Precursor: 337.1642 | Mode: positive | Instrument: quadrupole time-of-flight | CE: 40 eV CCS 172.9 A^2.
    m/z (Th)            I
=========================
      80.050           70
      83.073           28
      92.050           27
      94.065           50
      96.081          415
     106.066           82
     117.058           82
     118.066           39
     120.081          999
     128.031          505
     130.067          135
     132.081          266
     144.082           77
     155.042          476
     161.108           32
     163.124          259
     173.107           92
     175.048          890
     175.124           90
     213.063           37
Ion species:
[M+H]+
Possible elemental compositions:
C17H19F3N4 (+2.2 ppm), C10H22FN8O2P (-5.4 ppm), C13H25ClF4N2O (-6.6 ppm), C14H23F3N4S (-7.8 ppm); 44 CHNOPSFCl formulas within 10 ppm
Formula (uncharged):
C17H19F3N4
Exercise: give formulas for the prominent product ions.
175.048 C7H6F3N2+; 155.042 C7H5F2N2+; 128.031 C6H4F2N+; 120.081 C8H10N+; 96.081 C6H10N+
Q: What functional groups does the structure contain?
tertiary amine, pyridine, pyrrolidine, trifluoromethyl
Known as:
N-{[(2R,3S)-1-methyl-2-(pyridin-3-yl)pyrrolidin-3-yl]methyl}-3-(trifluoromethyl)pyridin-2-amine
SMILES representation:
n1cccc(C(F)(F)F)c1NCC1CCN(C)C1c1cccnc1
